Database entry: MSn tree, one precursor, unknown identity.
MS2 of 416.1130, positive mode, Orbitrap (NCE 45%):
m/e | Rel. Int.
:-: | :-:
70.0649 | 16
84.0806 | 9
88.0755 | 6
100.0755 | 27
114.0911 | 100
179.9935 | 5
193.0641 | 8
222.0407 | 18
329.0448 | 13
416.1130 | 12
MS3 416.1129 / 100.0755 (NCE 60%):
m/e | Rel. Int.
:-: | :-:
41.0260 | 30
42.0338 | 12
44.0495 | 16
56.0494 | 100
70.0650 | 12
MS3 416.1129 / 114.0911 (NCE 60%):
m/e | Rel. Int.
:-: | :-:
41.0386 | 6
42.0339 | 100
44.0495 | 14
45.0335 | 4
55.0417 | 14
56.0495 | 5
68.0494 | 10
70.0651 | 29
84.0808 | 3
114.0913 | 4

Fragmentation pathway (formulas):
C17H26N3O3S3+, minus C12H16N2O2S3 gives C5H10NO+
C17H26N3O3S3+, minus C11H14N2O2S3 gives C6H12NO+
Adduct: [M+H]+
Formula: C17H25N3O3S3
Smiles: c1(S(=O)(=O)NCCN2CCOCC2)cc(-c2nc(CC(C)C)cs2)cs1
Name: 4-[4-(2-METHYLPROPYL)-1,3-THIAZOL-2-YL]-N-[2-(MORPHOLIN-4-YL)ETHYL]THIOPHENE-2-SULFONAMIDE
